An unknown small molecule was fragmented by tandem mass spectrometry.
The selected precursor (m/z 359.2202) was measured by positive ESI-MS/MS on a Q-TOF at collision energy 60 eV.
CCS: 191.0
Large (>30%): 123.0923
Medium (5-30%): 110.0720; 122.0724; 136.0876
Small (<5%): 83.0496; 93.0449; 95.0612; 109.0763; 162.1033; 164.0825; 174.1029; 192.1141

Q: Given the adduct [M+H]+, what is the neutral mass? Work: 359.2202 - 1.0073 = 358.2129 Da.
Of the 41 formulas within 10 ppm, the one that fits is C18H26N6O2 (+3.3 ppm, RDBE 9).
What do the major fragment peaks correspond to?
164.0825 C8H10N3O+, loss of C10H17N3O
162.1033 C9H12N3+, loss of C9H15N3O2
136.0876 C7H10N3+, loss of C11H17N3O2
123.0923 C7H11N2+, loss of C11H16N4O2
122.0724 C6H8N3+, loss of C12H19N3O2
110.0720 C5H8N3+, loss of C13H19N3O2
95.0612 C5H7N2+, loss of C13H20N4O2
93.0449 C5H5N2+, loss of C13H22N4O2
Fragment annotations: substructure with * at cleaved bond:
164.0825 *NC(=O)Cc1c(C)nn(C)c1C
136.0876 *CC(*)Nc1ccnc(C)n1
123.0923 *Cc1c(C)nn(C)c1C
122.0724 *C(*)Nc1ccnc(C)n1
The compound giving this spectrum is N-[(3S,4S)-3-[(2-methylpyrimidin-4-yl)amino]oxan-4-yl]-2-(1,3,5-trimethyl-1H-pyrazol-4-yl)acetamide, C18H26N6O2, SMILES Cc1nccc(NC2COCCC2NC(=O)Cc2c(C)nn(C)c2C)n1.
